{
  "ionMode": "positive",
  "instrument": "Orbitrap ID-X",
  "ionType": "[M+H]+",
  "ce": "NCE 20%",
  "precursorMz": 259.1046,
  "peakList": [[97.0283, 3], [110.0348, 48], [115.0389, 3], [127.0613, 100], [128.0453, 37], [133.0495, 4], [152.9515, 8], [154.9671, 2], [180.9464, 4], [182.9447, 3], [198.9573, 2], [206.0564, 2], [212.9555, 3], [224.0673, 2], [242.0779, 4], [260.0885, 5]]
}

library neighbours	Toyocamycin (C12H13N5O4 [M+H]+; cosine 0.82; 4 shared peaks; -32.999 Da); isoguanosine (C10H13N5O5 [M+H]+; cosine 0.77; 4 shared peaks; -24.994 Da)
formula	C9H14N4O5
fragments	242.0779 C9H12N3O5+, 133.0495 C5H9O4+, 127.0613 C4H7N4O+, 110.0348 C4H4N3O+
rdbe	5
class	Nucleosides, nucleotides, and analogues / Imidazole ribonucleosides and ribonucleotides
np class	Carbohydrates; Nucleosides
smiles	NC(=O)c1ncn(C2OC(CO)C(O)C2O)c1N
name	Acadesine
reported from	Neurospora crassa
